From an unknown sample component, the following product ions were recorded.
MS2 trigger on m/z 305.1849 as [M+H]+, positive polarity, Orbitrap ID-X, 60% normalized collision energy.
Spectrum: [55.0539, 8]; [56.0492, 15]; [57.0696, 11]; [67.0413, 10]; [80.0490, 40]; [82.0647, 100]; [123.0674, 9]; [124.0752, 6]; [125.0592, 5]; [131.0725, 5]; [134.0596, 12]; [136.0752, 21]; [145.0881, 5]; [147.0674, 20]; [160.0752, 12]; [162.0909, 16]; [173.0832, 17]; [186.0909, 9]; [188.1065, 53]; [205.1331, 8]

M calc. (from [M+H]+): 305.1849 - 1.0073 = 304.1776 Da
8 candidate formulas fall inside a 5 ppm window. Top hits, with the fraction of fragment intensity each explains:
C11H25N6O2P -0.1 ppm, 82%
C10H21FN8O2 +1.6 ppm, 89%
C17H24N2O3 -3.5 ppm, 100%
Note: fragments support C17H24N2O3 best. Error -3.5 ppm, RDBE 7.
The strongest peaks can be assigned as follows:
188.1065 C12H14NO+, loss of C5H11NO2
147.0674 C9H9NO+, loss of C8H16NO2
136.0752 C8H10NO+, loss of C9H15NO2
82.0647 C5H8N+, loss of C12H17NO3
80.0490 C5H6N+, loss of C12H19NO3
Proposed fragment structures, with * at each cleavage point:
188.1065 *CC1CC(*)CN1c1cccc(OC)c1
136.0752 *CN(*)c1cccc(OC)c1
Solution: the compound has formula C17H24N2O3 and SMILES COc1cccc(N2CC3CC2CN3C(=O)OC(C)(C)C)c1.
